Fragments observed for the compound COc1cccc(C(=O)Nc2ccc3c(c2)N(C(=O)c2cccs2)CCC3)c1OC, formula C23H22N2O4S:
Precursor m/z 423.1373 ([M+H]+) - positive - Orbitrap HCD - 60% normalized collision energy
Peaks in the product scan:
+++, 30-100%	165.054
++, 5-30%	122.036, 150.031, 168.042
+, 0-5%	79.054, 95.049, 109.028, 110.990, 121.028
